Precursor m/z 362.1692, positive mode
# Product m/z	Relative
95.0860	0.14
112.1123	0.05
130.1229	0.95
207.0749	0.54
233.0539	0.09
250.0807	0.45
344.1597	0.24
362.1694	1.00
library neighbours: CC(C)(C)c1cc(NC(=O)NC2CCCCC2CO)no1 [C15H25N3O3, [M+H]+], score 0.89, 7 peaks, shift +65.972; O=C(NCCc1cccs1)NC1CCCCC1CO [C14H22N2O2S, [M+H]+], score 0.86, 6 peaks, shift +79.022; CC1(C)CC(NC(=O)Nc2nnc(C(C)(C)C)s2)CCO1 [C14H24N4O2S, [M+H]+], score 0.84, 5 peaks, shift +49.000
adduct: [M+H]+
neutral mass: 361.1613
candidate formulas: C16H22F3N3O3 (+1.7 ppm), C10H25ClFN7O4 (-5.9 ppm), C18H29ClFNOS (-6.4 ppm), C19H27N3S2 (-7.5 ppm); 67 CHNOPSFCl formulas within 10 ppm
formula: C16H22F3N3O3
precursor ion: C16H23F3N3O3+
fragments: 344.1597 C16H21F3N3O2+; 250.0807 C9H11F3N3O2+; 233.0539 C9H8F3N2O2+; 207.0749 C8H10F3N2O+; 130.1229 C7H16NO+; 112.1123 C7H14N+; 95.0860 C7H11+
groups: alcohol, urea, pyridine, trifluoromethyl
smiles: O=C(NCc1ccnc(OCC(F)(F)F)c1)NC1CCCCC1CO
instrument: Bruker timsTOF Pro 2
collision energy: 20 eV
ccs: 179.7
